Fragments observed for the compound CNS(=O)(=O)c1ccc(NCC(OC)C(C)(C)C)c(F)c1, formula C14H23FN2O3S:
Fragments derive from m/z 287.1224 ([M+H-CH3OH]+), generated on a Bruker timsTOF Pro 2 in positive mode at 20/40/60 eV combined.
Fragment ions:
Tall (> 30 %): 136.0556 [C8H7FN+], 200.0177 [C8H7FNO2S+], 231.0593 [C9H12FN2O2S+]
Medium (5–30 %): 89.0386, 109.0449 [C7H6F+], 116.0498, 135.0494, 137.0633, 152.0510, 217.0450 [C8H10FN2O2S+], 232.0586, 287.1225 [C13H20FN2O2S+]
CCS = 171.2
